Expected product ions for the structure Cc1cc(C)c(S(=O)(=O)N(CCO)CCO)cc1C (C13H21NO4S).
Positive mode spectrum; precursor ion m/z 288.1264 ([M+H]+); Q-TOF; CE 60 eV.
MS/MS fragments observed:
> 30 %: 91.054 | 5–30 %: 77.038; 104.062; 103.054; 117.070; 119.086; 115.055; 70.065; 79.054; 93.070 | ≤ 5 %: 88.076; 65.039
CCS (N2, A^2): 160.0
